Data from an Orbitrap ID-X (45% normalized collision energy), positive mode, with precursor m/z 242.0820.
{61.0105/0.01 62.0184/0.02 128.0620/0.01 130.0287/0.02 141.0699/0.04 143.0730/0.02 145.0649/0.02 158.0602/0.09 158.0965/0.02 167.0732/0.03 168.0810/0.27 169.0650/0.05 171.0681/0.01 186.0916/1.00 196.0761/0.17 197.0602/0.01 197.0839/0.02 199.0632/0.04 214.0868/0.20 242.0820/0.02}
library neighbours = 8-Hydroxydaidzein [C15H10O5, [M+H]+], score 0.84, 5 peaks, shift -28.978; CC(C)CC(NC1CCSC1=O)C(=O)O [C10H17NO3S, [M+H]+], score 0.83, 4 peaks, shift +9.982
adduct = [M+H]+
neutral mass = 241.0739
formula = C14H11NO3
precursor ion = C14H12NO3+
fragments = 214.0868 C13H12NO2+, 196.0761 C13H10NO+, 186.0916 C12H12NO+, 168.0810 C12H10N+, 158.0602 C10H8NO+
smiles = C1(=O)NC2=C(C(=O)C(=O)c3ccccc32)C1(C)C
